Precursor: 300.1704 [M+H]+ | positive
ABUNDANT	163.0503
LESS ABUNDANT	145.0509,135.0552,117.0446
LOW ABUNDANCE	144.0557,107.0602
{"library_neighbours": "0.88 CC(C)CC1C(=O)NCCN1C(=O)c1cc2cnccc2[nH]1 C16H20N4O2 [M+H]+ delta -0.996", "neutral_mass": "299.1634", "candidate_formulas": "C17H21N3O2 (-0.8 ppm), C14H25ClF3N (+1.2 ppm), C12H24F3N3S (-3.9 ppm), C10H18FN9O (+4.3 ppm); 12 CHNOPSFCl formulas within 5 ppm", "formula": "C17H21N3O2", "precursor_ion": "C17H22N3O2+", "smiles": "C1CN(C(=O)c2cccc3[nH]cnc23)CC2(CCCC2)CO1", "instrument": "Orbitrap ID-X", "collision_energy": "NCE 60"}
